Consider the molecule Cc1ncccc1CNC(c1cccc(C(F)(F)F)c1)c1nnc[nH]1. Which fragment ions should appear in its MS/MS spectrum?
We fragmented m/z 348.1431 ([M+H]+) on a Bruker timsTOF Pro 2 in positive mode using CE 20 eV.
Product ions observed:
strong (>30%): 106.066 108.082 123.092 226.059 348.144
medium (5-30%): 241.071
weak (<5%): 93.058 279.112
Ion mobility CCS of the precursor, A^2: 171.8
